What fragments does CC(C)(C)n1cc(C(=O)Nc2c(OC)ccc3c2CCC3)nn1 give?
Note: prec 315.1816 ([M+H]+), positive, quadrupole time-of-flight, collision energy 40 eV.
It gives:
over 30% | 171.077 186.092 188.096 189.080 216.090
5 to 30% | 162.092 [C10H12NO+] 164.108 [C10H14NO+] 172.100 187.090 200.095 241.109 [C13H13N4O+]
Ion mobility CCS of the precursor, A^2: 178.8
